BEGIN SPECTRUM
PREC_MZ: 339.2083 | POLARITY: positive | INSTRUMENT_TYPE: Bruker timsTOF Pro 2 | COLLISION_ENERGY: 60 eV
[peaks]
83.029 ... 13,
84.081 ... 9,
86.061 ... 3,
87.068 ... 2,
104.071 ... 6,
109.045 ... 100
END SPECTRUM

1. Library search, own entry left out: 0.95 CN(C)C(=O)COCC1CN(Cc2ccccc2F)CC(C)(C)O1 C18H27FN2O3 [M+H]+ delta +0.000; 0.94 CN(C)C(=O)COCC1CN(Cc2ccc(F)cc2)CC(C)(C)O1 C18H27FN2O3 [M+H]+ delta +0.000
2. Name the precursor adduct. [M+H]+
3. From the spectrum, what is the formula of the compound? C18H27FN2O3
4. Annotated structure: C(=O)(COCC1CN(Cc2cccc(F)c2)CC(C)(C)O1)N(C)C
